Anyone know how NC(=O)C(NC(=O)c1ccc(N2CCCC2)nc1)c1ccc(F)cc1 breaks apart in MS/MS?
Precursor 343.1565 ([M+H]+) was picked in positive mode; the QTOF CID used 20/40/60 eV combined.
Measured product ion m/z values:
#peak_mz | relative abundance %
147.0923 | 13.5
148.0997 | 7.5
160.0515 | 7.0
174.0674 | 2.4
175.0872 | 15.1
177.1028 | 3.6
202.0981 | 10.6
228.0718 | 3.3
256.0889 | 7.5
296.1204 | 7.1
298.1361 | 100.0
343.1572 | 83.2
Ion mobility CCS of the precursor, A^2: 189.9
